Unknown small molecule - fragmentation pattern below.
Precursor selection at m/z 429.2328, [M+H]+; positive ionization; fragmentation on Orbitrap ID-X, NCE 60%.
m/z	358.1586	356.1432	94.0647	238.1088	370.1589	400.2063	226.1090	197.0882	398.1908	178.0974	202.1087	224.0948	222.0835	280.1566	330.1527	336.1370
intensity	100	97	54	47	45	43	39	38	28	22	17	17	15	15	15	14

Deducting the [M+H]+ adduct from the precursor gives 429.2328 - 1.0073 = 428.2255 Da.
My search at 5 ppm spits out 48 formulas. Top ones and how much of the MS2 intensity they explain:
C18H35F3N4S2 0.0 ppm, 85%
C23H29F5N2 +1.0 ppm, 86%
C21H26F2N8 +1.6 ppm, 91%
C17H31F3N4O5 +2.0 ppm, 86%
C21H34FN2O4P +3.5 ppm, 86%
We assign C21H26F2N8, which fits the MS/MS peaks best (+1.6 ppm; RDBE = 12).
Reading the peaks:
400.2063 C20H24F2N7+, loss of CH3N
398.1908 C20H22F2N7+, loss of CH5N
370.1589 C18H18F2N7+, loss of C3H9N
358.1586 C17H18F2N7+, loss of C4H9N
356.1432 C17H16F2N7+, loss of C4H11N
238.1088 C13H12N5+, loss of C8H15F2N3
226.1090 C12H12N5+, loss of C9H15F2N3
222.0835 C11H10F2N3+, loss of C10H17N5
202.1087 C10H12N5+, loss of C11H15F2N3
Substructure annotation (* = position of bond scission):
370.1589 *C(*)c1cc(Nc2cc3c(cn2)cnn3C(C)C)nc(N2CCC(F)(F)C2)n1
358.1586 *c1cc(Nc2cc3c(cn2)cnn3C(C)C)nc(N2CCC(F)(F)C2)n1
356.1432 *c1cc(Nc2cc3c(cn2)cnn3C(C)C)nc(N2CCC(F)(F)C2)n1
Identify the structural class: Organoheterocyclic compounds > Pyrazolopyridines
The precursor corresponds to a C21H26F2N8 species with structure FC1(F)CCN(c2nc(Nc3cc4c(cn3)cnn4C(C)C)cc(C3CCNC3)n2)C1.
Note: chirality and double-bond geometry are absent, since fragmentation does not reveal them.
